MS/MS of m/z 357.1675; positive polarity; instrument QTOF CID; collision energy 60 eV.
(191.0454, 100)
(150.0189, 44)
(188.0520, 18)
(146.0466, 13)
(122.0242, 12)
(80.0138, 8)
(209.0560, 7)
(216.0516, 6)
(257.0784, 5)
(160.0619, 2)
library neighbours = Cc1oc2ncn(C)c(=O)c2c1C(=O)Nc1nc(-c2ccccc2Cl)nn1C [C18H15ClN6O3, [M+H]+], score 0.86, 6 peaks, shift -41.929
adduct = [M+H]+
neutral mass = 356.1597
formula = C17H20N6O3
smiles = Cc1oc2ncn(C)c(=O)c2c1C(=O)Nc1ncn(C2CCCCC2)n1
name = N-(1-cyclohexyl-1H-1,2,4-triazol-3-yl)-3,6-dimethyl-4-oxo-3H,4H-furo[2,3-d]pyrimidine-5-carboxamide
